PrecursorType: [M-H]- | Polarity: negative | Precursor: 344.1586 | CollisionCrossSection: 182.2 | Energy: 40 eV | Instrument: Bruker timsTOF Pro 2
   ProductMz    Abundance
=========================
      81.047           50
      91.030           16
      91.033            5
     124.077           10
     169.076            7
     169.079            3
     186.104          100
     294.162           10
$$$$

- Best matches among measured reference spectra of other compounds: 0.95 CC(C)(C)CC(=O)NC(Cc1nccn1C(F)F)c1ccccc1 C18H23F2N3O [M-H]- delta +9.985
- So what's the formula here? C19H21F2N3O
- Best-matching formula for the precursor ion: C19H20F2N3O-
- Annotated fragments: 294.162 C18H20N3O-; 186.104 C11H12N3-; 169.076 C11H9N2-; 124.077 C7H10NO-; 91.030 C5H3N2-
- Note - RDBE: 10
- Substructures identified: amide, benzene ring, imidazole
- Putative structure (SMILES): C(C(=O)NC(Cc1nccn1C(F)F)c1ccccc1)C1C=CCC1
